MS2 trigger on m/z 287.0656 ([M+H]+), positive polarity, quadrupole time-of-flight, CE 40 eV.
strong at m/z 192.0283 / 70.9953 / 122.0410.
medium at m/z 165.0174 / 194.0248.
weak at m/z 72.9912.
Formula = C15H11FN2OS
Smiles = Fc1ccc(-c2nc(COc3ccccn3)cs2)cc1
